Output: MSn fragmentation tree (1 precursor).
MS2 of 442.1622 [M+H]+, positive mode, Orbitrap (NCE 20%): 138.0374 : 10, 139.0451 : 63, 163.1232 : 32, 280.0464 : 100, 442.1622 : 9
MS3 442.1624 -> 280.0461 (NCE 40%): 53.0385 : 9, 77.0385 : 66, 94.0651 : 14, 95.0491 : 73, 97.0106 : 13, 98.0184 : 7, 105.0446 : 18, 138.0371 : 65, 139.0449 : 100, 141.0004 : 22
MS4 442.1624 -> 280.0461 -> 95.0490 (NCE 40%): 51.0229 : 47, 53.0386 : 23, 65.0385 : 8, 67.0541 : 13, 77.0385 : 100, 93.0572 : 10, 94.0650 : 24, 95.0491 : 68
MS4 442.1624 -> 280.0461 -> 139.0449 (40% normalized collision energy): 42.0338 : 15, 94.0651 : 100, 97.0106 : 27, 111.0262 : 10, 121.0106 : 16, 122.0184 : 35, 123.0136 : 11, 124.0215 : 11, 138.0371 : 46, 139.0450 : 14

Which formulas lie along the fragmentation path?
C23H28N3O2S2+ -(C10H14N2)-> C13H14NO2S2+ -(C6H5O2S)-> C7H9NS+
{"formula": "C23H27N3O2S2", "smiles": "c1(C(C(C)NS(=O)(=O)c2ccccc2)N2CCN(c3ccccc3)CC2)cccs1"}
